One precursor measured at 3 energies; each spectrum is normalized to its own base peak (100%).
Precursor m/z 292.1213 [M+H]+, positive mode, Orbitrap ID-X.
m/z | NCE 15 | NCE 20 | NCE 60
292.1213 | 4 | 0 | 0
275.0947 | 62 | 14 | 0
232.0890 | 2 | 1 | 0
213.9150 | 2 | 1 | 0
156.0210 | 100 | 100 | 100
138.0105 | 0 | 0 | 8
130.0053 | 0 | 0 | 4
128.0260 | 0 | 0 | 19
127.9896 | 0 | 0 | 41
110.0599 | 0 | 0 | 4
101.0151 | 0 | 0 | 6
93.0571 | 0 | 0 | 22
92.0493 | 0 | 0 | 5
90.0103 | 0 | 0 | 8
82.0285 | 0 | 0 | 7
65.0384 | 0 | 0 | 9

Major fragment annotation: 275.0947 C15H16ClN2O+; 156.0210 C7H7ClNO+; 128.0260 C6H7ClN+; 127.9896 C5H3ClNO+; 93.0571 C6H7N+. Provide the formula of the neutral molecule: C15H18ClN3O. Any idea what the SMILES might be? CCn1cc(Cl)cc1C(=O)NCC(N)c1ccccc1.
